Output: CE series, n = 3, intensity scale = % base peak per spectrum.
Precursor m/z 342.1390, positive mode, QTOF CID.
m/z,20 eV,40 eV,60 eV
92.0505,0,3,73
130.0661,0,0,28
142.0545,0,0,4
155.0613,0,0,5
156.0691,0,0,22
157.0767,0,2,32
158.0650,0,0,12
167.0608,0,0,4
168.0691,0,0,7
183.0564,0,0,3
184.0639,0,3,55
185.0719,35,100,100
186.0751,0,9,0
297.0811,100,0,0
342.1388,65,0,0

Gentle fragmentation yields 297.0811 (C15H13N4OS+) as the main ion, while stronger fragmentation makes 185.0719 (C11H9N2O+) the main ion.
By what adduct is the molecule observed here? [M+H]+
What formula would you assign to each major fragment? 297.0811 C15H13N4OS+, 185.0719 C11H9N2O+, 157.0767 C10H9N2+, 156.0691 C10H8N2+, 92.0505 C6H6N+
Composition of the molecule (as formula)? C17H19N5OS
Name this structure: N-{4-[(dimethylamino)methyl]-1,3-thiazol-2-yl}-1-[(pyridin-4-yl)methyl]-1H-pyrrole-2-carboxamide
Annotated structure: CN(C)Cc1csc(NC(=O)c2cccn2Cc2ccncc2)n1
